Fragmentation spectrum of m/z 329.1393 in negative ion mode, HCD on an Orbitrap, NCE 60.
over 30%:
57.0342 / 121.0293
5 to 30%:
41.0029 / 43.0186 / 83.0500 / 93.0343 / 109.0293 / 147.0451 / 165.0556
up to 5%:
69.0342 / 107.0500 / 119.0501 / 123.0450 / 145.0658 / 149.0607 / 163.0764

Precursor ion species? [M-H]-. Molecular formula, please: C19H22O5. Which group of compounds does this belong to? Phenylpropanoids and polyketides > Diarylheptanoids > Linear diarylheptanoids. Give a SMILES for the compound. O=C(CCc1ccc(O)cc1)CC(O)CCc1ccc(O)c(O)c1. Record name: (5S)-7-(3,4-dihydroxyphenyl)-5-hydroxy-1-(4-hydroxyphenyl)heptan-3-one. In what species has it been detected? Curcuma kwangsiensis, Alnus japonica.
